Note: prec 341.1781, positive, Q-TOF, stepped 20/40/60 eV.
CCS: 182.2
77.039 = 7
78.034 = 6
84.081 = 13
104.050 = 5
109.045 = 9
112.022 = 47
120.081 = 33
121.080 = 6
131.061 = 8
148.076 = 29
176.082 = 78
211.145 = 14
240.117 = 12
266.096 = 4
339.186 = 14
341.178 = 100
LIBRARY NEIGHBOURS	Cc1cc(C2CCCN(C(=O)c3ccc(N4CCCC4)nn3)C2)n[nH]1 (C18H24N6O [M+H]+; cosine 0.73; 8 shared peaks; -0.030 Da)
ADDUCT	[M+H]+
FORMULA	C19H21FN4O
SMILES	O=C(c1ccc(N2CCCC2)nn1)N1CCCC1c1cccc(F)c1
